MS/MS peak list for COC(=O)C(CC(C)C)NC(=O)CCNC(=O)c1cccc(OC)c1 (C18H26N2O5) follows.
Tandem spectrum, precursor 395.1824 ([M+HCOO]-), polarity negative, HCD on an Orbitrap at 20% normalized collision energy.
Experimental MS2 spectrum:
44.9976 / 28% [CHO2-]
150.0548 / 36%
166.0860 / 36%
273.1589 / 2%
317.1483 / 100%
